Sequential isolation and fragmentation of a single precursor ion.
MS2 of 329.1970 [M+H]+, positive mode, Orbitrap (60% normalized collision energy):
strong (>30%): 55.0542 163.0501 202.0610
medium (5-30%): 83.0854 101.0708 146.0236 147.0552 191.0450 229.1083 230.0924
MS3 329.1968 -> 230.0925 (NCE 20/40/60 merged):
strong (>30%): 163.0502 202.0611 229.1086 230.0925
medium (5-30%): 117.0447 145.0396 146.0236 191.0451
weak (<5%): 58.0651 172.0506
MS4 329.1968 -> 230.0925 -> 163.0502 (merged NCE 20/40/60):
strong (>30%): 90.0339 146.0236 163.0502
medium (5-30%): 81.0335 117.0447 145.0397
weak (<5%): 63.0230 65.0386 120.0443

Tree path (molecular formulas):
C18H25N4O2+ -(C6H13N)-> C12H12N3O2+
Molecular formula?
C18H24N4O2
Structure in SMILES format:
C1(NCCCNC(=O)c2nc(=O)c3ccccc3[nH]2)CCCCC1
